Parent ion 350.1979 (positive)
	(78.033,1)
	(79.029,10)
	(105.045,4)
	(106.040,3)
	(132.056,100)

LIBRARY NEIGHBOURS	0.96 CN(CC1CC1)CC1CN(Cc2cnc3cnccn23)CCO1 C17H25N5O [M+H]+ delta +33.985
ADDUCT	[M+H]+
CANDIDATE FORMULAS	C20H23N5O (+1.0 ppm), C15H29FN3O3P (-7.0 ppm), C13H28N5O4P (+7.8 ppm); 31 CHNOPSFCl formulas within 10 ppm
FORMULA	C20H23N5O
FRAGMENTS	132.056 C7H6N3+
RDBE	12
SMILES	C(NC(=O)c1ccccc1)C1CCCN(Cc2cnc3cnccn23)C1
INSTRUMENT	Bruker timsTOF Pro 2
COLLISION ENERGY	60 eV
CCS	178.6
